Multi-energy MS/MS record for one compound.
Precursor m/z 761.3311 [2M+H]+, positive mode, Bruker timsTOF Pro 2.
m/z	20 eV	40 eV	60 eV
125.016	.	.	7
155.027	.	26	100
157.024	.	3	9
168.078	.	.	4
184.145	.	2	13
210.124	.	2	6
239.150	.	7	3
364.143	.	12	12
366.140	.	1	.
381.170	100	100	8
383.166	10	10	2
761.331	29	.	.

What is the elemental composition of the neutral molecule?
C18H25ClN4O3
Propose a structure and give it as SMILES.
COc1ccc(Cl)cc1CNC(=O)N1CCC2C(C1)NC(=O)N2C(C)C
